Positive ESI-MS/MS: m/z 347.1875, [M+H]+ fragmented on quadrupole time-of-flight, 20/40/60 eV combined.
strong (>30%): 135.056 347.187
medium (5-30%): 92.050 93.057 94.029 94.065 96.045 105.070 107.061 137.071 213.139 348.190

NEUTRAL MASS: 346.1794
PRECURSOR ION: C21H23N4O+
FRAGMENTS: 135.056 C7H7N2O+, 105.070 C8H9+, 94.065 C6H8N+
FORMULA: C21H22N4O
RDBE: 13
GROUPS: amide, benzene ring, pyridine, pyrimidine
SMILES: Cc1ncc(C(=O)N(CCc2ccccc2)Cc2cccnc2)c(C)n1
